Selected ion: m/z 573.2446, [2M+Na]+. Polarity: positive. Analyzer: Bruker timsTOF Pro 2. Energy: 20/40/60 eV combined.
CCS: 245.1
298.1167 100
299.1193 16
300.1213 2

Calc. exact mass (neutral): 275.1270
Formula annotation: C14H17N3O3
Fragmentation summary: 298.1167 C14H17N3NaO3+
Determine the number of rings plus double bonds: 8
